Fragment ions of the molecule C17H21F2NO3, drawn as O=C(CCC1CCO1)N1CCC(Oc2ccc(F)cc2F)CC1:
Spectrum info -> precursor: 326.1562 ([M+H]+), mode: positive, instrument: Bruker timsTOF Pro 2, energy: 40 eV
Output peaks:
82.0662 <18>, 84.0814 <100>, 97.0898 <21>, 110.0608 <48>, 127.0363 <26>, 143.0309 <52>, 152.1078 <18>, 169.0461 <17>, 170.0420 <16>, 212.0521 <31>, 214.1057 <31>, 240.0837 <40>
Ion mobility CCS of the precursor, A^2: 176.0
